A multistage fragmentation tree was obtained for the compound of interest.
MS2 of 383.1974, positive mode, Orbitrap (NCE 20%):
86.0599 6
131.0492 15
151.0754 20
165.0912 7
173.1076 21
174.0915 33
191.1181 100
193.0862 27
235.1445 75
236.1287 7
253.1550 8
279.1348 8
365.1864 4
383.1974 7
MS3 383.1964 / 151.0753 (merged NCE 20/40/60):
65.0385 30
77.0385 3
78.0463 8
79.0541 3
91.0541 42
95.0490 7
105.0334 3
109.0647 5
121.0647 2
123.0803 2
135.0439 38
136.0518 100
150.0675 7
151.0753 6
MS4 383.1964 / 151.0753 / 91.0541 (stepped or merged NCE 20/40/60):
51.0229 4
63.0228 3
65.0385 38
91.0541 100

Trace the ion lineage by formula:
C22H27N2O4+, minus C13H16N2O2 gives C9H11O2+, minus C2H4O2 gives C7H7+
- Ion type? [M+H]+
- Provide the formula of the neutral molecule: C22H26N2O4
- Annotation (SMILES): C(CC(=O)N1CCNC(=O)CC1c1ccccc1)c1cccc(OC)c1OC
